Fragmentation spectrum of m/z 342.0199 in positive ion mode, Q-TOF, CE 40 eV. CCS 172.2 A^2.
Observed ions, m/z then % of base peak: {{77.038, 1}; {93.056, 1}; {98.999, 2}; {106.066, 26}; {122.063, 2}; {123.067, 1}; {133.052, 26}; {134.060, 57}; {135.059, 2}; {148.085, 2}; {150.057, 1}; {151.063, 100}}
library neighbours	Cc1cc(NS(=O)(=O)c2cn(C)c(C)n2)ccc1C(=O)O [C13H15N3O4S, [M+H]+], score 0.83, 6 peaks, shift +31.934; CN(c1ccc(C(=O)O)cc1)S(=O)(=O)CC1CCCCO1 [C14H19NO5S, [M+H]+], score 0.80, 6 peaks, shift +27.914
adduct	[M+H]+
candidate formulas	C14H12ClNO5S (+0.4 ppm), C8H7F3N5O5P (-3.1 ppm), C8H12F4NO5PS (+4.8 ppm); 107 CHNOPSFCl formulas within 10 ppm
formula	C14H12ClNO5S
precursor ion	C14H13ClNO5S+
smiles	Cc1cc(NS(=O)(=O)c2cccc(Cl)c2O)ccc1C(=O)O
